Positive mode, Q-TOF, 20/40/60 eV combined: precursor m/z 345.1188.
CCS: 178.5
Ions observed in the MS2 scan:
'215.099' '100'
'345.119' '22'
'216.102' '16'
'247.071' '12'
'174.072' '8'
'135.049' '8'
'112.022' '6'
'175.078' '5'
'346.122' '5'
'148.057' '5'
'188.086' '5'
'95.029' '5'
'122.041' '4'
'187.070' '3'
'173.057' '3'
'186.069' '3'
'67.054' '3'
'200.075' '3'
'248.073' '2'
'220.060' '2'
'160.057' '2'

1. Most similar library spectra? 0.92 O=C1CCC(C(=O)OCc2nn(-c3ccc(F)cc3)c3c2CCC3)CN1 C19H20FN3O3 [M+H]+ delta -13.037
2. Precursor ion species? [M+H]+
3. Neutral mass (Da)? 344.1107
4. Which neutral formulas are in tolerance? C17H17FN4OS (+2.4 ppm), C15H19F2N2O3P (+4.0 ppm), C11H22FN2O7P (-9.7 ppm); 79 CHNOPSFCl formulas within 10 ppm
5. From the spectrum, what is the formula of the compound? C17H17FN4OS
6. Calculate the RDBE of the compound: 11
7. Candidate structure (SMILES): Cc1nnc(CSCc2nn(-c3ccc(F)cc3)c3c2CCC3)o1
